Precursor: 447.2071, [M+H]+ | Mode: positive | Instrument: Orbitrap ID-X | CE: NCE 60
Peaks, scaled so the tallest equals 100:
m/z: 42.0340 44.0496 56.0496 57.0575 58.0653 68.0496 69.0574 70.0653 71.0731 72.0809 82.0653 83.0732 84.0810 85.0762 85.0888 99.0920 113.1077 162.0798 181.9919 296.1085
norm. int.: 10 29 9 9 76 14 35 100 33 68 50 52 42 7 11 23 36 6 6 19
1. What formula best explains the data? C22H30N4O4S
2. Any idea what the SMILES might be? Cc1ccccc1OCCNC(=O)Nc1cccc(S(=O)(=O)N2CCCN(C)CC2)c1
